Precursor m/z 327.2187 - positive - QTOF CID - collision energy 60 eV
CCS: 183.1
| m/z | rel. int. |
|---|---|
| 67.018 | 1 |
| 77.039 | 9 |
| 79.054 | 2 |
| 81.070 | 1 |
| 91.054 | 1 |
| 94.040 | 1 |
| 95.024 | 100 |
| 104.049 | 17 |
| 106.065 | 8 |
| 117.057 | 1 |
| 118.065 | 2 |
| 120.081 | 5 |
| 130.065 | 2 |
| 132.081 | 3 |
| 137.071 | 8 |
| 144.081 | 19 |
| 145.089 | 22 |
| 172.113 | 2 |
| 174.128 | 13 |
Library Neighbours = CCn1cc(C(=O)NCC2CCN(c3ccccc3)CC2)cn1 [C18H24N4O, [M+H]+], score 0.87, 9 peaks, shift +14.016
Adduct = [M+H]+
Candidate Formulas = C11H28ClFN8 (+1.5 ppm), C19H26N4O (+2.3 ppm), C9H27FN10S (-3.3 ppm), C14H32FN2O3P (-6.2 ppm), C16H32F2O2S (+7.1 ppm); 20 CHNOPSFCl formulas within 10 ppm
Formula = C19H26N4O
Fragments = 174.128 C12H16N+, 145.089 C10H11N+, 144.081 C10H10N+, 137.071 C7H9N2O+, 106.065 C7H8N+, 104.049 C7H6N+, 95.024 C4H3N2O+, 77.039 C6H5+
Diagnostic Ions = 77.039 = phenyl
Smiles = CC(C)n1ccc(C(=O)NCC2CCN(c3ccccc3)CC2)n1
